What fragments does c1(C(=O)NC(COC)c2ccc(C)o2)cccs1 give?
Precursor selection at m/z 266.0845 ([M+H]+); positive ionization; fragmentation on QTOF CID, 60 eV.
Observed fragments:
77.040	66	C6H5+
85.027	6	C4H5O2+
91.055	14	C7H7+
109.064	30	C7H9O+
110.990	100	C5H3OS+
111.009	21
111.081	17	C7H11O+
124.024	13
